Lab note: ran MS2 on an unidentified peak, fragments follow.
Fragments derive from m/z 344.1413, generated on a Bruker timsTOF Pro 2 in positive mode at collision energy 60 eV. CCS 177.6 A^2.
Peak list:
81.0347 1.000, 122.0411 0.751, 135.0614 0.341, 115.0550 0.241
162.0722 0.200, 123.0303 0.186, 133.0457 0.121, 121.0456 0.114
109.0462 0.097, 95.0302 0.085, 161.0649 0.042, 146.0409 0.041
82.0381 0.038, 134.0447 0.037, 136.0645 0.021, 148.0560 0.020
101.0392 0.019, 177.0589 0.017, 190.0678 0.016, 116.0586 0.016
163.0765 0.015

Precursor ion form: [M+H]+
Exact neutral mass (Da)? 343.1332
Q: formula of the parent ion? C18H19FN3O3+
Q: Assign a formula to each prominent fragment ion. 162.0722 C10H9FN+, 123.0303 C6H5NO2+, 109.0462 C7H6F+
Label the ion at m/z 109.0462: C7H6F+
The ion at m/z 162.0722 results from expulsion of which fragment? C8H10N2O3
Substructure-indicative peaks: 109.0462 = fluorobenzyl
Deduce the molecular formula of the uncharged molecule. C18H18FN3O3
In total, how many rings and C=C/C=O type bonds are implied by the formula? 11
Does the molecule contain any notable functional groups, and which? urea; benzene ring; furan; aryl fluoride
Molecular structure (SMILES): CN(Cc1ccco1)C(=O)NCCc1coc(-c2ccc(F)cc2)n1
